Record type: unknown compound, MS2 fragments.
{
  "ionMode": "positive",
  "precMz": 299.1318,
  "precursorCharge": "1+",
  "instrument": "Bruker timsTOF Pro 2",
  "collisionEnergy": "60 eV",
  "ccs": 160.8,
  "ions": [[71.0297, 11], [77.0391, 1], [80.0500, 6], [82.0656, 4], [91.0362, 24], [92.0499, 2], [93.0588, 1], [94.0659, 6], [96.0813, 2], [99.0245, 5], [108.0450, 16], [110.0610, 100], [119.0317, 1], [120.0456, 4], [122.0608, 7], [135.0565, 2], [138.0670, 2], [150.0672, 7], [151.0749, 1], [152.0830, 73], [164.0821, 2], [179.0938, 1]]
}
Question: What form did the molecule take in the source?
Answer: [M+H]+
Question: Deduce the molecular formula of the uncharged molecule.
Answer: C13H16F2N4O2
Question: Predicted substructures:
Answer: amide, phenol, aniline nitrogen, pyrrolidine, pyrimidine
Question: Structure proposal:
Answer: C1CC(c2cc(O)nc(N)n2)CN1C(=O)C1CC(F)(F)C1
